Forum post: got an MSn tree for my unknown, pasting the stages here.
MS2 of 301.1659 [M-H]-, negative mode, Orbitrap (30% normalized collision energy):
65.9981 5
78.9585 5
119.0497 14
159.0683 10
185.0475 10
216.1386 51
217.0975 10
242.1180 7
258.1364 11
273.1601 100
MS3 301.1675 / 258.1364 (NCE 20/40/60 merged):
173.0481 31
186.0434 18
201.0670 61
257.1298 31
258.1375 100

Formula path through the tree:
C16H21N4O2-, minus CH3N2 gives C15H18N2O2-
Best-fit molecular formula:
C16H22N4O2
Structure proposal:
CC(c1cccc(O)c1)N(C)C(=O)c1cn(C(C)(C)C)nn1
